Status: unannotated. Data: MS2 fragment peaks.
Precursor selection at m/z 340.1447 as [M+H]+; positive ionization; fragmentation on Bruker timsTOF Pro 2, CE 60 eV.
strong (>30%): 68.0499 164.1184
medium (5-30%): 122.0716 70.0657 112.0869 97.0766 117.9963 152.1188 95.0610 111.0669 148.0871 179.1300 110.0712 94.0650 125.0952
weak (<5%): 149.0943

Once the [M+H]+ adduct is accounted for, M = 340.1447 - 1.0073 = 339.1374 Da.
Elemental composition C14H21N5O3S (+2.7 ppm, RDBE 7), picked from 50 formulas within 10 ppm.
Annotated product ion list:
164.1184 C9H14N3+, loss of C5H8N2O3S
152.1188 C8H14N3+, loss of C6H8N2O3S
148.0871 C8H10N3+, loss of C6H12N2O3S
122.0716 C6H8N3+, loss of C8H14N2O3S
117.9963 C3H4NO2S+, loss of C11H18N4O
112.0869 C5H10N3+, loss of C9H12N2O3S
95.0610 C5H7N2+, loss of C9H15N3O3S
70.0657 C4H8N+, loss of C10H14N4O3S
68.0499 C4H6N+, loss of C10H16N4O3S
Possible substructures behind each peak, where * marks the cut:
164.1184 *C1CCCn2nc(C(C)C)nc21
152.1188 *CCCn1nc(C(C)C)nc1*
112.0869 *c1nc(C(C)C)nn1*
ID: Cc1noc(C)c1S(=O)(=O)NC1CCCn2nc(C(C)C)nc21  FORMULA: C14H21N5O3S
